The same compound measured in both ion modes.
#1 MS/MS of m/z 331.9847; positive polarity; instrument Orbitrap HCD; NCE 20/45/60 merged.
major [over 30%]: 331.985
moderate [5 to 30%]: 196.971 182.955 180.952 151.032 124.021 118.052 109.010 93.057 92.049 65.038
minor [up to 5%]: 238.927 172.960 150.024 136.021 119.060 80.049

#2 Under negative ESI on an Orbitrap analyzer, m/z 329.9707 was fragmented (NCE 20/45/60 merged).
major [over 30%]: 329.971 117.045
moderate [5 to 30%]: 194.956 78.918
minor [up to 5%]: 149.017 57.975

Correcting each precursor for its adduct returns 330.9774 from 331.9847 as [M+H]+; 330.9780 from 329.9707 as [M-H]-.
1. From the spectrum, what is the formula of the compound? C14H10BrN3S
2. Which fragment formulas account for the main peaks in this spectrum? from the [M+H]+ precursor, 93.057 C6H7N+, 92.049 C6H6N+
3. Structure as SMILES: Brc1ccc(-c2nnc(Nc3ccccc3)s2)cc1
